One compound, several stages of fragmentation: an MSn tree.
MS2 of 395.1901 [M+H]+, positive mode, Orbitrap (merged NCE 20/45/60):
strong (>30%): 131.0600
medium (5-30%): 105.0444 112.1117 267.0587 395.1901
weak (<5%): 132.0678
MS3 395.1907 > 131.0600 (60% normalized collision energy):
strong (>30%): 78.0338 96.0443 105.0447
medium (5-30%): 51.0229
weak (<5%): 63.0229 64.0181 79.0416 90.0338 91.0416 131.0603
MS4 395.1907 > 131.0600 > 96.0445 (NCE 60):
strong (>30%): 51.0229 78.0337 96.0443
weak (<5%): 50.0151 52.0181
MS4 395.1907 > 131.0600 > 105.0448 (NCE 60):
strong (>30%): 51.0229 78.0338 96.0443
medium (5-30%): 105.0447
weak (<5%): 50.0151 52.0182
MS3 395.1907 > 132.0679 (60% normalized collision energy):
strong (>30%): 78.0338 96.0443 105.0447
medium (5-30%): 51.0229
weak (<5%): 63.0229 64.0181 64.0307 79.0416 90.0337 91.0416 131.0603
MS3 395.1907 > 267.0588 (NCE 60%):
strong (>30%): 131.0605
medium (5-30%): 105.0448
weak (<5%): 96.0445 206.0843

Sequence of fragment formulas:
C22H27N4OS+ -(C14H20N2OS)-> C8H7N2+ -(C2H2)-> C6H5N2+
C22H27N4OS+ -(C14H19N2OS)-> C8H8N2+
C22H27N4OS+ -(C7H16N2)-> C15H11N2OS+
Assigned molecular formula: C22H26N4OS
Give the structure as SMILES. CN1CCC(CNC(=O)c2ccccc2SCc2cn3ccccc3n2)CC1
